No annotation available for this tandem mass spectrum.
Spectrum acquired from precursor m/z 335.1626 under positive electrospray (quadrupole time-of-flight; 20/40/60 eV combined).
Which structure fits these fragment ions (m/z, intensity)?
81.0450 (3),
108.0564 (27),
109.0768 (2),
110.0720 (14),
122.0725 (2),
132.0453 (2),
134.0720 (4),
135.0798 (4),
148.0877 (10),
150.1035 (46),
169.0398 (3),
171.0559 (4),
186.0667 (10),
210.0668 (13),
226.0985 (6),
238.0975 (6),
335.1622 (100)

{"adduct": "[M+H]+", "formula": "C18H18N6O", "smiles": "n1cnc(NC2CCN(c3ccn(C)n3)C2)c2oc3ccccc3c12"}
